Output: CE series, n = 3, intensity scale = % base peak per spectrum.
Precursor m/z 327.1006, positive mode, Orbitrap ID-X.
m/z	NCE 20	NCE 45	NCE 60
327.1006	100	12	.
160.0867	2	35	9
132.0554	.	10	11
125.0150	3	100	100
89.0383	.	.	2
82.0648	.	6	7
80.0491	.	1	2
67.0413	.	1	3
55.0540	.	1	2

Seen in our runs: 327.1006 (C17H16ClN4O+) tops the low-energy scan, 125.0150 (C7H6Cl+) tops the high-energy scan.
{"adduct": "[M+H]+", "fragments": "160.0867 C9H10N3+; 132.0554 C7H6N3+; 125.0150 C7H6Cl+", "formula": "C17H15ClN4O", "smiles": "O=C(NCc1ccc(Cl)cc1)c1ccc2nc(C3CC3)cn2n1"}
